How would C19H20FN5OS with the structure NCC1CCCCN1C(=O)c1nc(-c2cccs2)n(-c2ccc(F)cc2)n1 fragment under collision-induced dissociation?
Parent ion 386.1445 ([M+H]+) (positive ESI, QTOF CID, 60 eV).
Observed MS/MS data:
77.0389: I = 4,
79.0546: I = 10,
81.0702: I = 17,
83.0297: I = 23,
84.0811: I = 5,
95.0298: I = 31,
98.0968: I = 35,
107.0298: I = 4,
123.0360: I = 11,
135.0020: I = 11,
135.0360: I = 100,
141.1030: I = 4,
163.0311: I = 6,
204.0288: I = 10,
246.0500: I = 11,
271.0446: I = 3,
272.0296: I = 82,
285.0615: I = 5,
290.0390: I = 6,
368.1348: I = 6
CCS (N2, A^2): 200.6
